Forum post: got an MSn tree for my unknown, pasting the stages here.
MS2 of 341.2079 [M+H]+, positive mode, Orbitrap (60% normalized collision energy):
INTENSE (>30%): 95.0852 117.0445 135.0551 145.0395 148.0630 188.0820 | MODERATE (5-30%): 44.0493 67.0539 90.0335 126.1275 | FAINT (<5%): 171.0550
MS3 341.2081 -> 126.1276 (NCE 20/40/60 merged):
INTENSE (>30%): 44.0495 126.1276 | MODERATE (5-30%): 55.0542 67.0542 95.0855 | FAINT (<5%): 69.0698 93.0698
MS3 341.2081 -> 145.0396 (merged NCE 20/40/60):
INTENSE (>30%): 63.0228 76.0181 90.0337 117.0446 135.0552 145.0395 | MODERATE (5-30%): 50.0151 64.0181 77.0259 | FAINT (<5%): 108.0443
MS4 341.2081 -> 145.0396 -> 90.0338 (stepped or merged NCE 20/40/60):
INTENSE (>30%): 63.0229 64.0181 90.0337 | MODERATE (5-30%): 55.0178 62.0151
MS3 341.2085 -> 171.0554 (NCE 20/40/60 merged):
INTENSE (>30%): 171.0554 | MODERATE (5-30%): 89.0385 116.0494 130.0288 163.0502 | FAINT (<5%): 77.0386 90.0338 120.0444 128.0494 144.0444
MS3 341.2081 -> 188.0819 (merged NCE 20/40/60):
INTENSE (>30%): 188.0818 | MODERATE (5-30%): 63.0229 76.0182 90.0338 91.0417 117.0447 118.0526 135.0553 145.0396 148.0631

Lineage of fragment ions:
C18H25N6O+ -(C10H9N5O)-> C8H16N+
C18H25N6O+ -(C10H20N4)-> C8H5N2O+ -(C2HNO)-> C6H4N+
C18H25N6O+ -(C8H18N4)-> C10H7N2O+
C18H25N6O+ -(C8H15N3)-> C10H10N3O+
1. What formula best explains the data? C18H24N6O
2. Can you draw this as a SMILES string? CN1CCN(C(=O)c2cncc(-n3ccnn3)c2)C2(CCCCC2)C1
